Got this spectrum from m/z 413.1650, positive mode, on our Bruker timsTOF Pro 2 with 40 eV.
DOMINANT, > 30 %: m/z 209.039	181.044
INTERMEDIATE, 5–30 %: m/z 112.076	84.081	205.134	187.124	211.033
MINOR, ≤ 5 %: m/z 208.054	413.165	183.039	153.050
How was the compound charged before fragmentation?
[M+H]+
exact_mass_neutral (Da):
412.1569
Precursor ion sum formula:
C21H25N4O3S+
Can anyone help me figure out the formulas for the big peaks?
181.044 C8H9N2OS+, 112.076 C6H10NO+, 84.081 C5H10N+
What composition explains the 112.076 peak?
C6H10NO+
Product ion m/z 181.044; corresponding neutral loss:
C13H16N2O2
Telltale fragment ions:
84.081 = tetrahydropyridinium (piperidine type)
Formula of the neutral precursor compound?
C21H24N4O3S
double_bond_equivalents:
12
Detected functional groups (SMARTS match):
amide, lactam, benzene ring, piperidine, thiazole
Compound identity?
1-{2-[2-(2-oxopyrrolidin-1-yl)-1,3-thiazol-4-yl]acetyl}-N-phenylpiperidine-3-carboxamide
Write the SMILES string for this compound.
O=C(Nc1ccccc1)C1CCCN(C(=O)Cc2csc(N3CCCC3=O)n2)C1
